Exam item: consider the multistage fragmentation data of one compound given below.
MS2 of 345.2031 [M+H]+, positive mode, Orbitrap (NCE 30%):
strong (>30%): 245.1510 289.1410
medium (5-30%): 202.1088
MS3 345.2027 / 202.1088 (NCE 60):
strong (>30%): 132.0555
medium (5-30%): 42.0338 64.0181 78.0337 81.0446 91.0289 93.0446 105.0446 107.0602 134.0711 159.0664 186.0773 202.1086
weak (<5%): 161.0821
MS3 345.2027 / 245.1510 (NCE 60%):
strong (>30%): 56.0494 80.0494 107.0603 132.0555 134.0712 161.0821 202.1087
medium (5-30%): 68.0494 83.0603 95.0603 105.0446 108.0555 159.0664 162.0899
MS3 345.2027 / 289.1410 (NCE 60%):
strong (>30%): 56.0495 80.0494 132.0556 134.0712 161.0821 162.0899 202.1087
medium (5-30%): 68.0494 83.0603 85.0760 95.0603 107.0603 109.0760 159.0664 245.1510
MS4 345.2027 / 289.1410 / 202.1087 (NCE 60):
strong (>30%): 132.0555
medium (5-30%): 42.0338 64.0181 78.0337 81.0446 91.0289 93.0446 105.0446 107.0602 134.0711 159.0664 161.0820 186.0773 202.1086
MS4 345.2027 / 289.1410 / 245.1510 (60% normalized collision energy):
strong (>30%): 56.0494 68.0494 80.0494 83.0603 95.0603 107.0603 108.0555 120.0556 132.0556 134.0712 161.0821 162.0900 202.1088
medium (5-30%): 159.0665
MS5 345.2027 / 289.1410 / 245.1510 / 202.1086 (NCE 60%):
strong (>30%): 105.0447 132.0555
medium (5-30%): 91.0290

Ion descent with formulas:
C17H25N6O2+, minus C7H13NO2 gives C10H12N5+
C17H25N6O2+, minus C5H8O2 gives C12H17N6+
C17H25N6O2+, minus C4H8 gives C13H17N6O2+, minus C3H5NO2 gives C10H12N5+
C17H25N6O2+, minus C4H8 gives C13H17N6O2+, minus CO2 gives C12H17N6+, minus C2H5N gives C10H12N5+
Question: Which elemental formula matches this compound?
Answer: C17H24N6O2
Question: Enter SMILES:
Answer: Cn1cc(-c2cncc(N3CCN(C(=O)OC(C)(C)C)CC3)n2)cn1
